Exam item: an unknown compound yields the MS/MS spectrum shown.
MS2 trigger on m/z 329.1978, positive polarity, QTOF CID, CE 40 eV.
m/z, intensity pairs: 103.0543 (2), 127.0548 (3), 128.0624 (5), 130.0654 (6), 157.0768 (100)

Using [M+H]+, the arithmetic 329.1978 - 1.0073 gives 328.1905 Da for M.
Even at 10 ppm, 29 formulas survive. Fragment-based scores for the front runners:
C11H24N10S -0.3 ppm, 12%
C9H26FN8O2P +1.5 ppm, 88%
C18H24N4O2 +1.8 ppm, 100%
Given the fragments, C18H24N4O2 is the most plausible formula (+1.8 ppm; RDBE 9).
Explaining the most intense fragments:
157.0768 C10H9N2+, loss of C8H16N2O2
130.0654 C9H8N+, loss of C9H17N3O2
128.0624 C10H8+, loss of C8H17N4O2
Matched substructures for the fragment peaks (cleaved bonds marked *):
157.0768 *Cc1ccc(-n2cccn2)cc1
Thus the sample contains 2-methoxy-N-(1-{[4-(1H-pyrazol-1-yl)phenyl]methyl}piperidin-4-yl)acetamide (C18H24N4O2), drawn as COCC(=O)NC1CCN(Cc2ccc(-n3cccn3)cc2)CC1.
